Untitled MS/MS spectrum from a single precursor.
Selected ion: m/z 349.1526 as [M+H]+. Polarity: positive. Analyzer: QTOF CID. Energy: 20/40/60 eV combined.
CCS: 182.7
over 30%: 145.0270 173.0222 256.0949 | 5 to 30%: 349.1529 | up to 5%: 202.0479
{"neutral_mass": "348.1449", "precursor_ion": "C19H20F3N2O+", "formula": "C19H19F3N2O", "rdbe": "10", "smiles": "O=C(c1ccc(C(F)(F)F)cc1)N1CCCC(Nc2ccccc2)C1"}
